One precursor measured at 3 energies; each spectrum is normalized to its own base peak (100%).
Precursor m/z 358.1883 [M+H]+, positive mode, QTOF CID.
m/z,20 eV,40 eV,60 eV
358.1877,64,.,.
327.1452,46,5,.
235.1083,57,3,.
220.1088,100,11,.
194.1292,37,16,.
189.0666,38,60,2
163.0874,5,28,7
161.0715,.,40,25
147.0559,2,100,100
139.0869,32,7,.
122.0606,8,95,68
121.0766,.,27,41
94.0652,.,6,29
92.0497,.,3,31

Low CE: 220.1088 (C11H14N3O2+) most intense. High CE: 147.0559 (C8H7N2O+) most intense.
So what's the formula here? C18H23N5O3. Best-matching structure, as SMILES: COc1cccc(CNC(=O)C2CCC(=O)N(C)C2c2ccnn2C)n1. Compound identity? (2S,3S)-N-[(6-methoxypyridin-2-yl)methyl]-1-methyl-2-(1-methyl-1H-pyrazol-5-yl)-6-oxopiperidine-3-carboxamide.
